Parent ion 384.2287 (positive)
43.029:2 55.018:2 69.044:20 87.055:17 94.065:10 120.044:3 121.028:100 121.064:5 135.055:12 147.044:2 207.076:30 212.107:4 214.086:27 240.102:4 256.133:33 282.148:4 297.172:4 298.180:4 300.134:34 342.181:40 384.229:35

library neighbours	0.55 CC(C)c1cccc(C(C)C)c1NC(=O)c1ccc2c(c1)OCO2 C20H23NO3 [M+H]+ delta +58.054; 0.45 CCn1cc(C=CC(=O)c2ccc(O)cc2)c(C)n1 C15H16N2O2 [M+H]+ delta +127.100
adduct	[M+H]+
candidate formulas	C17H32F3N3OS (-1.0 ppm), C22H29N3O3 (+1.4 ppm), C21H34ClNO3 (-3.4 ppm); 24 CHNOPSFCl formulas within 5 ppm
formula	C22H29N3O3
smiles	CC(Oc1ccc(C(=O)Nc2c(C(C)C)cccc2C(C)C)cc1)C(=O)NN
instrument	Orbitrap ID-X
collision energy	NCE 20/30/60 merged
